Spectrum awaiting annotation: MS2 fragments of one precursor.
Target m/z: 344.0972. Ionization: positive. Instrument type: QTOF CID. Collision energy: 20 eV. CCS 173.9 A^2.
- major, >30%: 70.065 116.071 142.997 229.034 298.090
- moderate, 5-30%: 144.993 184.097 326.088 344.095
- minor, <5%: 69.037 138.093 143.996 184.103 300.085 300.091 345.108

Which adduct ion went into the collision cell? [M+H]+
For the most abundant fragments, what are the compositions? 298.090 C14H17FNO3S+; 229.034 C10H10FO3S+; 70.065 C4H8N+
Peak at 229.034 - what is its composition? C10H10FO3S+
Neutral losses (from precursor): CH2O2 (formic acid (or H2O + CO)) to 298.090
Which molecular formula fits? C15H18FNO5S
Does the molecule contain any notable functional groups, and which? carboxylic acid, amide, benzene ring, pyrrolidine, aryl fluoride
Propose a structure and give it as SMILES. CC(CC(=O)N1CCCC1C(=O)O)S(=O)(=O)c1ccc(F)cc1
